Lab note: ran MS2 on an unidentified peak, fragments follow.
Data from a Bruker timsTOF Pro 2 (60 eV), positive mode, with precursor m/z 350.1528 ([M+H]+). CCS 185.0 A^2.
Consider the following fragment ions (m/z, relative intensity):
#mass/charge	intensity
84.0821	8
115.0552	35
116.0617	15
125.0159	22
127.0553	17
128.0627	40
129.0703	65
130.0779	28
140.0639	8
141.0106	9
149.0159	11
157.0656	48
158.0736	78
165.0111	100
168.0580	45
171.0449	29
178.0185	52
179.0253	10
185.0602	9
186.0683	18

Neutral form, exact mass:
349.1445
Precursor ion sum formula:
C19H25ClNO3+
Assign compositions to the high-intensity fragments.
178.0185 C10H7ClO+; 165.0111 C9H6ClO+; 129.0703 C10H9+
Deduce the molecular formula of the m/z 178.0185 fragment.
C10H7ClO+
Single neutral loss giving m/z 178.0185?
C9H18NO2
Structurally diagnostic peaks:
125.0159 = chlorobenzyl
Best-fit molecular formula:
C19H24ClNO3
RDBE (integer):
8
Structural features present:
amide; benzene ring; piperidine; aryl chloride
Which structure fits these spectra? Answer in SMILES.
CCOC1CCN(C(=O)C2CC23CCOc2ccc(Cl)cc23)CC1
What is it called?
1-{[(3'R,4S)-6-chloro-2,3-dihydrospiro[1-benzopyran-4,1'-cyclopropan]-3'-yl]carbonyl}-4-ethoxypiperidine
